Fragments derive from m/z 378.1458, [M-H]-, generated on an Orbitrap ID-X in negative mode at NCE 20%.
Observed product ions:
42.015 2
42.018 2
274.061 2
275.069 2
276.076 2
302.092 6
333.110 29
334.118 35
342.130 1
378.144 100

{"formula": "C21H21N3O4", "precursor_ion": "C21H20N3O4-", "smiles": "C#Cc1cccc(Nc2ncnc3cc(OCCOC)c(OCCO)cc23)c1"}
